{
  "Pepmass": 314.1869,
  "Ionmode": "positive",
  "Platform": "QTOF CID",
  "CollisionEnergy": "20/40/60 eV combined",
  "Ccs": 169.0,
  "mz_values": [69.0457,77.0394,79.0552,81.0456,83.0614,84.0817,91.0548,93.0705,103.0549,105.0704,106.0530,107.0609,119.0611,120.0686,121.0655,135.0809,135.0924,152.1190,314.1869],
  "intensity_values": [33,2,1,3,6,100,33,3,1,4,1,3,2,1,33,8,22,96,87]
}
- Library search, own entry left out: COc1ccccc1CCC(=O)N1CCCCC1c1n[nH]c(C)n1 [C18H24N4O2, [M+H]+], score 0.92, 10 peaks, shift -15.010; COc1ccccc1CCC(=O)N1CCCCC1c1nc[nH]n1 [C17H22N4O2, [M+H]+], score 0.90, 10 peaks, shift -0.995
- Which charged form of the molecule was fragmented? [M+H]+
- Give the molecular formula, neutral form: C18H23N3O2
- RDBE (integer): 9
- Any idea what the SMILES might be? COc1ccccc1CCC(=O)N1CCCCC1c1ncc[nH]1
- Any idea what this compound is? 1-[2-(1H-imidazol-2-yl)piperidin-1-yl]-3-(2-methoxyphenyl)propan-1-one
